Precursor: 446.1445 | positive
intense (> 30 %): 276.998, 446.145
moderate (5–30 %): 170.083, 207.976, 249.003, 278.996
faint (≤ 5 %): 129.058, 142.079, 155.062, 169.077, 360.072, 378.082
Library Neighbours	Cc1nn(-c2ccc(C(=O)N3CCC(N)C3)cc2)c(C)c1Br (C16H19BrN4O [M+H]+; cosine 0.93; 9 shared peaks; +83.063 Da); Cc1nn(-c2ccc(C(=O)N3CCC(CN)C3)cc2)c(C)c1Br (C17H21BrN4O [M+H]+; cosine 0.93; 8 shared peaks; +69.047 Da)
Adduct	[M+H]+
Formula	C22H28BrN3O2
Precursor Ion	C22H29BrN3O2+
Groups	amide, benzene ring, piperidine, pyrazole, aryl bromide
Name	1-[4-(4-bromo-3,5-dimethyl-1H-pyrazol-1-yl)benzoyl]-4-(cyclopentyloxy)piperidine
Smiles	Cc1nn(-c2ccc(C(=O)N3CCC(OC4CCCC4)CC3)cc2)c(C)c1Br
Instrument	Bruker timsTOF Pro 2
Collision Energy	20/40/60 eV combined
Ccs	214.4
